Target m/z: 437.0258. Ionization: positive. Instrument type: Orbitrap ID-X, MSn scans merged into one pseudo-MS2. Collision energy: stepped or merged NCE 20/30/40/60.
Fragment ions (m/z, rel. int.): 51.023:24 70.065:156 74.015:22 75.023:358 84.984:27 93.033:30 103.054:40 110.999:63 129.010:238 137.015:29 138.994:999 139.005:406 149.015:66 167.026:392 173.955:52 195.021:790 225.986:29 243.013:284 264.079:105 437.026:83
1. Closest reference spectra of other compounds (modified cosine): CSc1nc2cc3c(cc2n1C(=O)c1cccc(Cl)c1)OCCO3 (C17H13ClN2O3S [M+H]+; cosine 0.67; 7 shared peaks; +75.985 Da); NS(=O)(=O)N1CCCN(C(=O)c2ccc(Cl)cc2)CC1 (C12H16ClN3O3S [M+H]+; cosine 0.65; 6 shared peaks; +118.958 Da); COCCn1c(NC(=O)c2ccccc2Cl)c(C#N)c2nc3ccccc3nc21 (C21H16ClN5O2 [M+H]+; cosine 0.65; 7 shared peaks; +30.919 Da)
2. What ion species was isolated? [M+H]+
3. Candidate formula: C19H18BrClN2O3
4. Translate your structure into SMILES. c1(OC2CCN(C(=O)CCC(=O)c3ccc(Cl)cc3)C2)ccc(Br)cn1
